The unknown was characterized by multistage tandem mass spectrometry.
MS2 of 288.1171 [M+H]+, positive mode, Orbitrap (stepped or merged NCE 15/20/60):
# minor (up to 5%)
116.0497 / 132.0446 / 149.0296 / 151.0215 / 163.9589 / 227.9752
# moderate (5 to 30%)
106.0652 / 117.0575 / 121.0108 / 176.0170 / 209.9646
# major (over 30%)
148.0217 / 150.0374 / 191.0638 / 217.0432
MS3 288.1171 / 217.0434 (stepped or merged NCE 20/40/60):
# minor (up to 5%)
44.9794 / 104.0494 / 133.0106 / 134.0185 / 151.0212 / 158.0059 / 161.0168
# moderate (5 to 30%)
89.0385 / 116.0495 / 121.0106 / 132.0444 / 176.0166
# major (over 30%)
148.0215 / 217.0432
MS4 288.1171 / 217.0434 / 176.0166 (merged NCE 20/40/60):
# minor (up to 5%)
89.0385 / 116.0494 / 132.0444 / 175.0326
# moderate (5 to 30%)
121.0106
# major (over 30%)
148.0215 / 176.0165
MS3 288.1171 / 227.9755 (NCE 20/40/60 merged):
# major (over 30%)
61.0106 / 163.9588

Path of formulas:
C15H18N3OS+, minus C4H9N gives C11H9N2OS+, minus C2H3N gives C9H6NOS+
What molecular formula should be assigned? C15H17N3OS. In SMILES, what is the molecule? C1CCC1NC(=O)Nc1ccccc1-c1csc(C)n1.
